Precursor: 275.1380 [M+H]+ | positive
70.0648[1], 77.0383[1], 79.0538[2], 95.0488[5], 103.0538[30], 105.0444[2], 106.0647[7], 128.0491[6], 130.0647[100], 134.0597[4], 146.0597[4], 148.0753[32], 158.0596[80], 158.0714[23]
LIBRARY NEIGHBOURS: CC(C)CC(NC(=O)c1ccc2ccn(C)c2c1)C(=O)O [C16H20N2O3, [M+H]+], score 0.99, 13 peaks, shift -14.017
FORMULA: C15H18N2O3
SMILES: n1(C)ccc2ccc(C(=O)NC(C(=O)O)C(C)C)cc21
INSTRUMENT: Orbitrap ID-X
COLLISION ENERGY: NCE 60%
